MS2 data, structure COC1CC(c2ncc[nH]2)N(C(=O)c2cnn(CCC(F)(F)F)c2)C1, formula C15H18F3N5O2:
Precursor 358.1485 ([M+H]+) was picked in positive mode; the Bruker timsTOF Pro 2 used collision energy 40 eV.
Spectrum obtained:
m/z 95.0242|61(C4H3N2O+) 119.0608|467(C7H7N2+) 191.0433|999(C7H6F3N2O+) 232.0699|34(C9H9F3N3O+)
Ion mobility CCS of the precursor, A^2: 182.0
